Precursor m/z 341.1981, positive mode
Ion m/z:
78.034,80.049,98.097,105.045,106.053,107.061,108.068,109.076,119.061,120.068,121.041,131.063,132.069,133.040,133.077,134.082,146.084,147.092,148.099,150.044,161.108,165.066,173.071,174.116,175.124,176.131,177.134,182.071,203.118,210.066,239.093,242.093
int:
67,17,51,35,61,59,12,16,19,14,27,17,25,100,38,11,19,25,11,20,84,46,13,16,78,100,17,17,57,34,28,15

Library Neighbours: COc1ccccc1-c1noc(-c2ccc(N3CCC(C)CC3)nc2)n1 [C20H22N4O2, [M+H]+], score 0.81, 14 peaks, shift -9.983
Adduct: [M+H]+
Neutral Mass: 340.1899
Formula: C19H24N4O2
Smiles: COc1ncc(C)cc1NC(=O)c1ccc(N2CCC(C)CC2)nc1
Instrument: Bruker timsTOF Pro 2
Collision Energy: 60 eV
Ccs: 195.0
